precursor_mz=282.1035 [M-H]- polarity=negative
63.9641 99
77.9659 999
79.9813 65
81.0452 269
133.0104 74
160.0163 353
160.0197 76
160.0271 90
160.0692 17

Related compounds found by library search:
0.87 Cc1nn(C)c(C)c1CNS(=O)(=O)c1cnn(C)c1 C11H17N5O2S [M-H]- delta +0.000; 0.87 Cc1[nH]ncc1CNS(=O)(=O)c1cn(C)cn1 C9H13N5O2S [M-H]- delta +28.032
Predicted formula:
C11H17N5O2S
Give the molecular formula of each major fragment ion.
160.0197 C4H6N3O2S-, 81.0452 C4H5N2-, 79.9813 H2NO2S-, 77.9659 NO2S-, 63.9641 O2S-
Candidate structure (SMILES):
Cc1c(C(C)NS(=O)(=O)c2cnn(C)c2)cnn1C
MS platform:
Bruker timsTOF Pro 2
Which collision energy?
40 eV
CCS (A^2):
163.1
